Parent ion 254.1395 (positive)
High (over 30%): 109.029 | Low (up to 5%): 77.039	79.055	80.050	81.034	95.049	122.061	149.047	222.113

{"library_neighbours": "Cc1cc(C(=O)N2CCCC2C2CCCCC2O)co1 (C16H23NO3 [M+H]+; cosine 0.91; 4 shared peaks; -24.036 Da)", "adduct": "[M+H]+", "formula": "C13H19NO4", "precursor_ion": "C13H20NO4+", "fragments": "222.113 C12H16NO3+; 109.029 C6H5O2+", "rdbe": "5", "groups": "amide; methoxy; pyrrolidine; furan", "smiles": "C1C(OC)CN(C(=O)c2occc2C)C1COC", "name": "(2S,4S)-4-methoxy-2-(methoxymethyl)-1-(3-methylfuran-2-carbonyl)pyrrolidine", "instrument": "Bruker timsTOF Pro 2", "collision_energy": "40 eV"}
